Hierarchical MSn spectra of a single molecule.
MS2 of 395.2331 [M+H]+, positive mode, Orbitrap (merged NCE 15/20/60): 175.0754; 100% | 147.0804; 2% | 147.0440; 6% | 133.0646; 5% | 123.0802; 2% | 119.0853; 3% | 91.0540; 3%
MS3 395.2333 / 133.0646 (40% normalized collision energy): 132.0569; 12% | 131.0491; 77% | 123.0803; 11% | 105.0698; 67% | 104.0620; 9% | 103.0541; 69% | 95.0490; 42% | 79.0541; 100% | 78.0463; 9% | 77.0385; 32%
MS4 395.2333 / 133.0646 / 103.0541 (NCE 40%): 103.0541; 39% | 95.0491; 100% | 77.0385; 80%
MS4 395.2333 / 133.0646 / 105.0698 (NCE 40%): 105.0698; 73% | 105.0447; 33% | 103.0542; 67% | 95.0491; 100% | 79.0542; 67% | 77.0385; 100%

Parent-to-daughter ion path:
C24H31N2O3+, minus C15H22N2O2 gives C9H9O+, minus CH2O gives C8H7+
C24H31N2O3+, minus C15H22N2O2 gives C9H9O+, minus CO gives C8H9+
{"formula": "C24H30N2O3", "class": "Benzopyrans / 1-benzopyrans", "smiles": "Cc1cc(C)cc(C(=O)N(NC(=O)c2ccc3c(c2C)CCCO3)C(C)(C)C)c1", "name": "chromafenozide"}
